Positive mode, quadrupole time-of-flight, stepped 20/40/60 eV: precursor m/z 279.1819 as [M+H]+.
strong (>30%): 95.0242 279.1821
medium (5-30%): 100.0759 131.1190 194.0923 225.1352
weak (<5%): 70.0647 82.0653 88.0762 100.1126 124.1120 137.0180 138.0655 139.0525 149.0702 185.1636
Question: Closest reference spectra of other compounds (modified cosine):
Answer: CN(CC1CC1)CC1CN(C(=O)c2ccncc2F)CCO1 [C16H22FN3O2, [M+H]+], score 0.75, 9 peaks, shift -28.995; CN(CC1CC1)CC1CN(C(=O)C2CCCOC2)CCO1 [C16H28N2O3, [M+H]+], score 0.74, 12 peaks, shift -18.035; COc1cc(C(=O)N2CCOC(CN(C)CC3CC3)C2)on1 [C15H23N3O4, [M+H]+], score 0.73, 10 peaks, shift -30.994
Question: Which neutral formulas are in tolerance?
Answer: C14H22N4O2 (+1.2 ppm), C11H23FN4O3 (-2.9 ppm), C13H26O6 (+6.1 ppm); 7 CHNOPSFCl formulas within 10 ppm
Question: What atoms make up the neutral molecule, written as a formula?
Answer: C14H22N4O2
Question: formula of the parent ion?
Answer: C14H23N4O2+
Question: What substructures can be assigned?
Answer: amide; tertiary amine; morpholine; pyrazole
Question: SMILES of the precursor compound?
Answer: CN(CC1CC1)CC1CN(C(=O)c2cn[nH]c2)CCO1
